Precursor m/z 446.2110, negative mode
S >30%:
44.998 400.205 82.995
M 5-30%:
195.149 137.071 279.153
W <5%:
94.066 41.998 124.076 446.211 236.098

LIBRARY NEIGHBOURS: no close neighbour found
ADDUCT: [M+HCOO]-
FORMULA: C22H31N3O2S
NEUTRAL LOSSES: CH2O2 (formic acid from the adduct) to 400.205
DIAGNOSTIC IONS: 41.998 = cyanate
CLASS: N-acylpiperidines
GROUPS: amide; piperidine; thiophene
SMILES: Cc1cc(C)c(C(=O)N2CCC(CC(=O)NC(c3cccs3)C(C)C)CC2)[nH]1
NAME: 2-[1-(3,5-DIMETHYL-1H-PYRROLE-2-CARBONYL)PIPERIDIN-4-YL]-N-[2-METHYL-1-(THIOPHEN-2-YL)PROPYL]ACETAMIDE
INSTRUMENT: Orbitrap ID-X
COLLISION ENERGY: stepped or merged NCE 15/20/60
